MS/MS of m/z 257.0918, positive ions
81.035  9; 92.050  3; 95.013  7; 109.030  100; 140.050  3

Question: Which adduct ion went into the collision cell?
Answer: [M+H]+
Question: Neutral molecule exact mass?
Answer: 256.0848
Question: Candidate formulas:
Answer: C14H12N2O3 (-1.0 ppm), C10H16F3O2P (+2.0 ppm), C9H12F4N2O2 (+4.0 ppm), C11H13FN2O4 (-5.5 ppm); 25 CHNOPSFCl formulas within 10 ppm
Question: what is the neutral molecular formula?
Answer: C14H12N2O3
Question: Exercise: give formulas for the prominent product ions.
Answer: 109.030 C6H5O2+, 95.013 C5H3O2+, 81.035 C5H5O+
Question: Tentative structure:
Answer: CNC(=O)c1occc1COc1cccc(C#N)c1
Question: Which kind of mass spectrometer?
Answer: Bruker timsTOF Pro 2
Question: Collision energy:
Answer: 60 eV
Question: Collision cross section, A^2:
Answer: 160.7
